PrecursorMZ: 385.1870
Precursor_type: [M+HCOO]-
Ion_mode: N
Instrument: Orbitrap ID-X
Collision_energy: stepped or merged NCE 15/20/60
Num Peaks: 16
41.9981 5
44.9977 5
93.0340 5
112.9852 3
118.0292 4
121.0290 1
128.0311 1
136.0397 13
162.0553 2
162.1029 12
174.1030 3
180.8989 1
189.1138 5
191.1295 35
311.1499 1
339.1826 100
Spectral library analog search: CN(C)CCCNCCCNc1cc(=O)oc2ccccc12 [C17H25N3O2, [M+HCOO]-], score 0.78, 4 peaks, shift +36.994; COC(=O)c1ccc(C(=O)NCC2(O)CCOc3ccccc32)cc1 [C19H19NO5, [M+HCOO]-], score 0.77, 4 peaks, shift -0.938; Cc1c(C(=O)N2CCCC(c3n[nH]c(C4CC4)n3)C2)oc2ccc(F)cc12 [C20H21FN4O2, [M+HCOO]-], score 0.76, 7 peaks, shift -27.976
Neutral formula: C19H24N4O2
Note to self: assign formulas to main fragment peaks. 339.1826 C19H23N4O2-; 162.1029 C9H12N3-; 136.0397 C7H6NO2-
Propose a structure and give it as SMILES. CCOc1ccccc1C(=O)N1CCC(c2nc(C3CC3)n[nH]2)CC1
Known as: 4-(5-CYCLOPROPYL-4H-1,2,4-TRIAZOL-3-YL)-1-(2-ETHOXYBENZOYL)PIPERIDINE
